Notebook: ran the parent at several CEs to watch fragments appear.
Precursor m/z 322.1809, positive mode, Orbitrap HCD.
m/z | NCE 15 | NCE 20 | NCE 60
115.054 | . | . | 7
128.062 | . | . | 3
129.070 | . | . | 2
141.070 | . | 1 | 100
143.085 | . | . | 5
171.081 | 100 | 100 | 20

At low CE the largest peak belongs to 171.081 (C12H11O+); by high CE, 141.070 (C11H9+) is largest.
adduct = [M+H]+
fragments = 171.081 C12H11O+, 141.070 C11H9+
formula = C21H23NO2
smiles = C(NCCc1ccc(OC)cc1)c1c(OC)ccc2ccccc12
